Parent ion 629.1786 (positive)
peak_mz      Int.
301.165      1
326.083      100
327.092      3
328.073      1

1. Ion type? [2M+Na]+
2. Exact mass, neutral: 303.0941
3. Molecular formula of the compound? C13H18FNO4S
4. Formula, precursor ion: C26H36F2N2NaO8S2+
5. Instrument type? Bruker timsTOF Pro 2
6. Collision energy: 20 eV
7. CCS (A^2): 243.1
